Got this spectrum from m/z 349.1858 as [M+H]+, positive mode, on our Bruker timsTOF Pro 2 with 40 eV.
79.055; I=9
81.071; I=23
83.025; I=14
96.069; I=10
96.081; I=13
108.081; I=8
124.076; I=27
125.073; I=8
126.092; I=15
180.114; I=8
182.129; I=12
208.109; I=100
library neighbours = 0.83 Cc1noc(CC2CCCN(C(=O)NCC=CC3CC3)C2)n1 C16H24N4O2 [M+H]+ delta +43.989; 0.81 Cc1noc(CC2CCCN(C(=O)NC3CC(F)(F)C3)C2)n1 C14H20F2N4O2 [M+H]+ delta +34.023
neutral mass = 348.1773
formula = C15H23F3N4O2
precursor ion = C15H24F3N4O2+
smiles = Cc1noc(CC2CCCN(C(=O)NC(C(C)C)C(F)(F)F)C2)n1
